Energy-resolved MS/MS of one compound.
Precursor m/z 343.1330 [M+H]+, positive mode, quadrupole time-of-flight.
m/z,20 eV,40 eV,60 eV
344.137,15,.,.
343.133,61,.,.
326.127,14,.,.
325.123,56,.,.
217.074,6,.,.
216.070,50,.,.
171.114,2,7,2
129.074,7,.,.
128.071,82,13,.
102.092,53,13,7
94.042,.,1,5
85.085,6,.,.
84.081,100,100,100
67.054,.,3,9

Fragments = 325.123 C15H21N2O4S+, 216.070 C9H14NO3S+, 128.071 C6H10NO2+, 102.092 C5H12NO+, 84.081 C5H10N+
Formula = C15H22N2O5S
Smiles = CS(=O)(=O)c1ccc(OCCNC(=O)N2CCCC(O)C2)cc1
